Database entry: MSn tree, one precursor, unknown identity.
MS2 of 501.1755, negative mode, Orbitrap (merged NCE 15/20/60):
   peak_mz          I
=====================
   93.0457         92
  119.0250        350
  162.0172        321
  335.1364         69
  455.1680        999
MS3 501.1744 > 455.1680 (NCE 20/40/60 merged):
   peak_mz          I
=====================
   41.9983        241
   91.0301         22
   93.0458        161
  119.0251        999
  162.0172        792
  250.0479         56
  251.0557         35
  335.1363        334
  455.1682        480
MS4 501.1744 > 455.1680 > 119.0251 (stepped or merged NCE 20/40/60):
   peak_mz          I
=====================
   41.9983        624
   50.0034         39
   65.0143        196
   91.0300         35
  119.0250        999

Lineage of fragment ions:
C25H24F3N4O4- -(CH2O2)-> C24H22F3N4O2- -(C18H19F3N2O)-> C6H3N2O-
adduct	[M+HCOO]-
formula	C24H23F3N4O2
smiles	O=C(Nc1cccnc1)N1CCC(Cc2cccc(Oc3ccc(C(F)(F)F)cn3)c2)CC1
